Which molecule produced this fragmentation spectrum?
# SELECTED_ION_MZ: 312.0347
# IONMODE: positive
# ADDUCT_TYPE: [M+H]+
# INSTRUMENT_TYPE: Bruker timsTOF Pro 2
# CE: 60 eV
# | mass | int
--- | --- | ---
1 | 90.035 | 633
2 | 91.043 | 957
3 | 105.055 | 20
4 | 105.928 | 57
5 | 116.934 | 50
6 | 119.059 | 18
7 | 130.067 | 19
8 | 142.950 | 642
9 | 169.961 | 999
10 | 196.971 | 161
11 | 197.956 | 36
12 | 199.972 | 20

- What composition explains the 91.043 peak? C6H5N+
- Formula: C12H14BrN3O2
- Substructures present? amide; lactam; pyridine; piperazine; aryl bromide
- Deduced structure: Cc1ccc(Br)c(C(=O)N2CCN(C)C(=O)C2)n1
